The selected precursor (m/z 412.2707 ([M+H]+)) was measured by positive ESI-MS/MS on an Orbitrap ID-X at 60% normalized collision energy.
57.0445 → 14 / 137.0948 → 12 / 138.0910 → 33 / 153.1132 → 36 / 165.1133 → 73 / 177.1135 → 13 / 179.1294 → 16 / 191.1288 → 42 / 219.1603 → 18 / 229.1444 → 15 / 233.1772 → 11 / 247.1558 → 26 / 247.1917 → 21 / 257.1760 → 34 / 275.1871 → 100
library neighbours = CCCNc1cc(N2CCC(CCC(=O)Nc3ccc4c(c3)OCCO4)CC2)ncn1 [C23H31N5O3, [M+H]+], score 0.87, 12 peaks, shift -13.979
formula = C23H33N5O2
fragments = 275.1871 C15H23N4O+, 257.1760 C15H21N4+, 247.1917 C14H23N4+, 247.1558 C13H19N4O+, 191.1288 C10H15N4+, 165.1133 C8H13N4+, 153.1132 C7H13N4+, 138.0910 C8H12NO+
groups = amide, benzene ring, piperidine, pyrimidine
smiles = CCCNc1cc(N2CCC(CCC(=O)Nc3ccc(OCC)cc3)CC2)ncn1
name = N-(4-ethoxyphenyl)-3-{1-[6-(propylamino)pyrimidin-4-yl]piperidin-4-yl}propanamide
